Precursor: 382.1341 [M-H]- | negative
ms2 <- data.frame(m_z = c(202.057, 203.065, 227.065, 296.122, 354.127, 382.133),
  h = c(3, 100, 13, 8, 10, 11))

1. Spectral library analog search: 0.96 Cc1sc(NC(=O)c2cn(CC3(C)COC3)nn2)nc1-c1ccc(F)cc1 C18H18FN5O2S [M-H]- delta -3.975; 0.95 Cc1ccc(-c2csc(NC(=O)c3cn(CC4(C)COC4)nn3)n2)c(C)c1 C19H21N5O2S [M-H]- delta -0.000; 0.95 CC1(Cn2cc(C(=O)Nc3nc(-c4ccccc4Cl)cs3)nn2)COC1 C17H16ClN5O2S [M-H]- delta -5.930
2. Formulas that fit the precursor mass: C19H21N5O2S (-0.6 ppm), C14H22ClN9S (+1.7 ppm), C14H16F3N9O (-4.2 ppm), C16H31ClNO3PS (-9.7 ppm); 100 CHNOPSFCl formulas within 10 ppm
3. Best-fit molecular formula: C19H21N5O2S
4. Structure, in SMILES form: Cc1ccc(-c2csc(NC(=O)c3cn(CC4(C)COC4)nn3)n2)cc1C
5. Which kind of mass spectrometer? Bruker timsTOF Pro 2
6. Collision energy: 20 eV
7. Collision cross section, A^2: 210.4
